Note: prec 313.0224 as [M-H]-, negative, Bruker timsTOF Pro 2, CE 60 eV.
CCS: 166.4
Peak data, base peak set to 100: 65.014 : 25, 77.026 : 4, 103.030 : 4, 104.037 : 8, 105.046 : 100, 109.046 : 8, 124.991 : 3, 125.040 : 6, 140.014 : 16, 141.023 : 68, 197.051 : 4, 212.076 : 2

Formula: C13H12ClFN2O2S
Smiles: Cc1cc(S(=O)(=O)Nc2ccnc(C)c2Cl)ccc1F
